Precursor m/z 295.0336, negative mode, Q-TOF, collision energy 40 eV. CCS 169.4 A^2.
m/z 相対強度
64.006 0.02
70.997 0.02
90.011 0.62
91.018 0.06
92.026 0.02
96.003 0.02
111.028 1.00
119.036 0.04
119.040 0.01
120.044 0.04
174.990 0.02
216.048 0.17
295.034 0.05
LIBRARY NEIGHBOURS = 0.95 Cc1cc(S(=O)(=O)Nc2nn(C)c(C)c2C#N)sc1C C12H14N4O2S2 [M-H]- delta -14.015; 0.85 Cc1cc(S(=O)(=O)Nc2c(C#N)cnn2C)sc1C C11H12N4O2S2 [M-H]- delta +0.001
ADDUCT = [M-H]-
NEUTRAL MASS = 296.0402
FORMULA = C11H12N4O2S2
PRECURSOR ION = C11H11N4O2S2-
SMILES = Cc1cc(S(=O)(=O)Nc2nn(C)cc2C#N)sc1C
NAME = N-(4-cyano-1-methyl-1H-pyrazol-3-yl)-4,5-dimethylthiophene-2-sulfonamide
